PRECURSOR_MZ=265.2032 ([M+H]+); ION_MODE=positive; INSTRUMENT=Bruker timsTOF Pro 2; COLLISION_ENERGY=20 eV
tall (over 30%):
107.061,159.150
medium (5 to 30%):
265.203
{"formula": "C14H24N4O", "smiles": "CC(O)CN1CCN(Cc2ccc(N)nc2)CC1C", "name": "1-{4-[(6-aminopyridin-3-yl)methyl]-2-methylpiperazin-1-yl}propan-2-ol"}
